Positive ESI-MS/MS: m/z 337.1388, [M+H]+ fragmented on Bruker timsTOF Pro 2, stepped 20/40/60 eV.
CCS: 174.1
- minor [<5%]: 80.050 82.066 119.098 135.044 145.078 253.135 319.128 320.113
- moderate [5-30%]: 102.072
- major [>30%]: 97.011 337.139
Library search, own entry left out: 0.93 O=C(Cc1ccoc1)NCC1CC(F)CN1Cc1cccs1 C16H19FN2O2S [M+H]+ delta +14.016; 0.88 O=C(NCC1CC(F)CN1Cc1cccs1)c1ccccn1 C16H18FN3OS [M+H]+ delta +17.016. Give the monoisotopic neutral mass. 336.1308. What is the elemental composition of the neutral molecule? C17H21FN2O2S. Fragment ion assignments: 320.113 C17H19FNO2S+, 102.072 C5H9FN+, 97.011 C5H5S+. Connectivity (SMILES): FC1CC(CNC(=O)CCc2ccoc2)N(Cc2cccs2)C1.
